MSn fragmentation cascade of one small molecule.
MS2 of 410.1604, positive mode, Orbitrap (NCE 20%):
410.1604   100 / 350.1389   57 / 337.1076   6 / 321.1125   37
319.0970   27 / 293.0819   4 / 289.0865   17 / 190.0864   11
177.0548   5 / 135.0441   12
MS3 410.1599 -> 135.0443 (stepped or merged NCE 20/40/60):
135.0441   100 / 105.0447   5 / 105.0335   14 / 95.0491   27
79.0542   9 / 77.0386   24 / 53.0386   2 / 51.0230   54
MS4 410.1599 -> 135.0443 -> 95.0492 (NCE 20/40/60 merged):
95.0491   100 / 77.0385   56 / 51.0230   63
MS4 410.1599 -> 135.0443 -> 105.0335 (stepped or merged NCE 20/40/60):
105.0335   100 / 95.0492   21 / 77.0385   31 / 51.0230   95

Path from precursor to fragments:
C23H24NO6+ -(C15H17NO4)-> C8H7O2+ -(C2O)-> C6H7O+
C23H24NO6+ -(C15H17NO4)-> C8H7O2+ -(CH2O)-> C7H5O+
Q: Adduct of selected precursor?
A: [M+H]+
Q: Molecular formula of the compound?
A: C23H23NO6
Q: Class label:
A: Benzophenanthridine alkaloids / Hexahydrobenzophenanthridine alkaloids
Q: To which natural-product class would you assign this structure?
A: Alkaloids; Tyrosine alkaloids; Isoquinoline alkaloids
Q: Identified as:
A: Acetylcorynoline
Q: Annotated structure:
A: CC(=O)OC1Cc2cc3c(cc2C2N(C)Cc4c(ccc5c4OCO5)C12C)OCO3
Q: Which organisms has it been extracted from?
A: Corydalis incisa, Corydalis conspersa, Corydalis taliensis, Corydalis stricta, among others
